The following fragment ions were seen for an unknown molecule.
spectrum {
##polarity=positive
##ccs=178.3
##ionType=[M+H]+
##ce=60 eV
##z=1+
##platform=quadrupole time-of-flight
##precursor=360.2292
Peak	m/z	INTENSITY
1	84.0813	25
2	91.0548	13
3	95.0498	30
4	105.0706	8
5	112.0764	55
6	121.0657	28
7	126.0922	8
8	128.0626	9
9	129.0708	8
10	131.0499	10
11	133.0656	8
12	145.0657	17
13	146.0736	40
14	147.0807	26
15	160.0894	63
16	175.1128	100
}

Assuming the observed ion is [M+H]+, M is 360.2292 - 1.0073 = 359.2219 Da.
27 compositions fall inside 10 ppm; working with C20H29N3O3 (+2.9 ppm; RDBE 8).
Consistent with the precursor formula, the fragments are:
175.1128 C12H15O+, loss of C8H15N3O2
147.0807 C10H11O+, loss of C10H19N3O2
145.0657 C10H9O+, loss of C10H21N3O2
131.0499 C9H7O+, loss of C11H23N3O2
121.0657 C8H9O+, loss of C12H21N3O2
112.0764 C6H10NO+, loss of C14H20N2O2
95.0498 C6H7O+, loss of C14H23N3O2
91.0548 C7H7+, loss of C13H23N3O3; benzyl/tropylium
84.0813 C5H10N+, loss of C15H20N2O3
These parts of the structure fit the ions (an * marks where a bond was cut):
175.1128 *CC1CCCc2cc(OC)ccc21
145.0657 *Oc1ccc2c(c1)CCCC2*
131.0499 *CCc1cc(OC)ccc1*
121.0657 *Cc1cc(OC)ccc1*
Formula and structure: C20H29N3O3; CNC(=O)C1CCCC1NC(=O)NCC1CCCc2cc(OC)ccc21
